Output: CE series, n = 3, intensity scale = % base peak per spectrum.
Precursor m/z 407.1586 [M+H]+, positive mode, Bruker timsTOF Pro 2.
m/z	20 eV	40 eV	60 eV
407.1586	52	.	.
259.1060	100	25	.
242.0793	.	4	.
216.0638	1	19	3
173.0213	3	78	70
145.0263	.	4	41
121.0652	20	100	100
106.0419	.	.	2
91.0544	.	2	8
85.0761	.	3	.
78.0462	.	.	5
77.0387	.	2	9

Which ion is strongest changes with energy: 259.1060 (C12H14F3N2O+) at the low end, 121.0652 (C8H9O+) at the high end.
Major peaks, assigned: 259.1060 C12H14F3N2O+, 216.0638 C10H9F3NO+, 173.0213 C8H4F3O+, 145.0263 C7H4F3+, 121.0652 C8H9O+
What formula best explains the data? C21H21F3N2O3
Any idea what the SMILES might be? COc1ccc(CC(=O)N2CCN(C(=O)c3ccc(C(F)(F)F)cc3)CC2)cc1
